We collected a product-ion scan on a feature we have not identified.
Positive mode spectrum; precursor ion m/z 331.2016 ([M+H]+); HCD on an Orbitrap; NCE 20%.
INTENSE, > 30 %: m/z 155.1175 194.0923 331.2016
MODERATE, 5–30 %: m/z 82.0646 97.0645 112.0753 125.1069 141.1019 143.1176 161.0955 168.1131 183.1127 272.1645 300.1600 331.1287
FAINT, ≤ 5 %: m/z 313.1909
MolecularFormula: C19H26N2O3. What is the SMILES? CNC(=O)C1CCN(C(=O)COc2ccc3c(c2)CCCC3)CC1.
